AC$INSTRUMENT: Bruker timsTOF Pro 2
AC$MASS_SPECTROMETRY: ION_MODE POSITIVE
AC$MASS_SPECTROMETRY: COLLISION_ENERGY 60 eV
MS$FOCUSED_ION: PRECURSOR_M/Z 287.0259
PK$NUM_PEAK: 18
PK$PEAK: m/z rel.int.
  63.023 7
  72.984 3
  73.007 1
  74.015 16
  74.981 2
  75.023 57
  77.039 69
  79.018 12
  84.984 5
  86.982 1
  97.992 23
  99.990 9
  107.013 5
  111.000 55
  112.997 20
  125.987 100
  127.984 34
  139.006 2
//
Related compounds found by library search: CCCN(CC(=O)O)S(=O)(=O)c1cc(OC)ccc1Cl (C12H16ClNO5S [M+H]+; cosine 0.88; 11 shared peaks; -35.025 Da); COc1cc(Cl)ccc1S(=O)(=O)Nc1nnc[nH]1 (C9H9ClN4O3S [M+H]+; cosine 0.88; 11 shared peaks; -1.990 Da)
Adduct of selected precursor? [M+H]+
Which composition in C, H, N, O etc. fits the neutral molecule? C11H11ClN2O3S
Label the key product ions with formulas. 125.987 C4H2N2OS+, 77.039 C6H5+, 75.023 C6H3+
Can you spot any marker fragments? 77.039 = phenyl
Proposed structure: COc1cc(S(=O)(=O)n2ccc(C)n2)ccc1Cl
